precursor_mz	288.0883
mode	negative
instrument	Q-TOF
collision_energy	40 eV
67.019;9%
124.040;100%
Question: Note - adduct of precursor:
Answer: [M-H]-
Question: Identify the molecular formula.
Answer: C15H15NO5
Question: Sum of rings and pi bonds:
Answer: 9
Question: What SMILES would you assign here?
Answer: CN(Cc1ccc(OCC(=O)O)cc1)C(=O)c1ccoc1
